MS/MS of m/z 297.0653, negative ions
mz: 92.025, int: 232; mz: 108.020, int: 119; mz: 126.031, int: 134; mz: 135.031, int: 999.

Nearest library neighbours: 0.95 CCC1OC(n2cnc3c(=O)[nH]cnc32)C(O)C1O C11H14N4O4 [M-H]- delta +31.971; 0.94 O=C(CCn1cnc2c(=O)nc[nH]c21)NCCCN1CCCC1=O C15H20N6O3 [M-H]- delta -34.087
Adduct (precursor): [M-H]-
Assigned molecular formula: C11H14N4O4S
Assign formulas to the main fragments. 135.031 C5H3N4O-
Identify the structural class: 5-deoxy-5-thionucleosides
Give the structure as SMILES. OC1C(O)C(CSC)OC1n1cnc2c(=O)nc[nH]c21
Known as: 5'-Methylthioinosine
Instrument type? Orbitrap ID-X
CE: NCE 60%
